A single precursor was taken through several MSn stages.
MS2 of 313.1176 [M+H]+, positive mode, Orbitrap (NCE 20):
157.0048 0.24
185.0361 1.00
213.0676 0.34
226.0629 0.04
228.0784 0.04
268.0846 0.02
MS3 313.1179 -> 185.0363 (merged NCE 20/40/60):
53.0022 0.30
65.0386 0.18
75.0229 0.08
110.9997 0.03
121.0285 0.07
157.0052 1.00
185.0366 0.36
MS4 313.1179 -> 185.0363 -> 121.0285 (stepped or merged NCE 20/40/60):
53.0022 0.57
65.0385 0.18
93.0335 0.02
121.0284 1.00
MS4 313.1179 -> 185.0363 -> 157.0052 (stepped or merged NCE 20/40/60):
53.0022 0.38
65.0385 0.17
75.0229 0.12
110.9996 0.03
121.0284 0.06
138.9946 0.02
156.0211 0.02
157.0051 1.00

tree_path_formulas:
C12H18ClN6O2+ -(C3H8N6)-> C9H10ClO2+ -(C2H4)-> C7H6ClO2+
{"formula": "C12H17ClN6O2", "smiles": "CCOc1cc(CNn2nnnc2N)cc(Cl)c1OCC"}
